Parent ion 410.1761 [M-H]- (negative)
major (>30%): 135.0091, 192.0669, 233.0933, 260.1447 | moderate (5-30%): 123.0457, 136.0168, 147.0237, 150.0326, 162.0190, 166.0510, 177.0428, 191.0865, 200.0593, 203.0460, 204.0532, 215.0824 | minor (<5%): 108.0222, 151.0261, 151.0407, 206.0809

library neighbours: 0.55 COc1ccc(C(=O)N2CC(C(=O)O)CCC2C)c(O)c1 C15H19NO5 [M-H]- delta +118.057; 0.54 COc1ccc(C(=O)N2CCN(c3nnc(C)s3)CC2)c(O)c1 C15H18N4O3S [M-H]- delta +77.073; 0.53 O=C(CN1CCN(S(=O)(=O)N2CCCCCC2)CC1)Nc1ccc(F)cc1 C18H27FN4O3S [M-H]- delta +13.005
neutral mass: 411.1828
candidate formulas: C19H27ClFN5O2 (-0.9 ppm), C16H30FN3O6S (-1.4 ppm), C19H29N3O5S (+1.4 ppm), C17H23F6N5 (-5.8 ppm), C18H21F4N7 (+9.5 ppm); 103 CHNOPSFCl formulas within 10 ppm
formula: C19H29N3O5S
fragments: 233.0933 C12H13N2O3-, 192.0669 C10H10NO3-, 135.0091 C7H3O3-
groups: amide; phenol; methoxy; sulfonamide; benzene ring; piperazine
smiles: COc1ccc(C(=O)N2CCN(S(=O)(=O)N(C)C3CCCCC3)CC2)c(O)c1
instrument: Bruker timsTOF Pro 2
collision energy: 40 eV
ccs: 198.9
